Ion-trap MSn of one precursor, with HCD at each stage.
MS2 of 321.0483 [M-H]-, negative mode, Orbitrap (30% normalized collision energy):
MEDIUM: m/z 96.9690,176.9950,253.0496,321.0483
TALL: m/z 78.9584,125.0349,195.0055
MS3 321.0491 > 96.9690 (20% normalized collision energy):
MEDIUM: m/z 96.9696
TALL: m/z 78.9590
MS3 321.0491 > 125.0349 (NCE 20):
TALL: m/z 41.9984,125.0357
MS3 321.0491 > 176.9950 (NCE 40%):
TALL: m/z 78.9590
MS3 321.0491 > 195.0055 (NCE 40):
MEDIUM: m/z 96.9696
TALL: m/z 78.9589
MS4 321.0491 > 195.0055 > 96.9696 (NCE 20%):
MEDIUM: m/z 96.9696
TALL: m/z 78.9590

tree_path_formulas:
C10H14N2O8P- -(C10H12N2O4)-> H2O4P-
C10H14N2O8P- -(C5H9O6P)-> C5H5N2O2-
1. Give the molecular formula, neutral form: C10H15N2O8P
2. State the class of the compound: Nucleosides, nucleotides, and analogues / Pyrimidine nucleotides
3. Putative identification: 5'-Thymidylic acid
4. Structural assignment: Cc1cn(C2CC(O)C(COP(=O)(O)O)O2)c(=O)[nH]c1=O
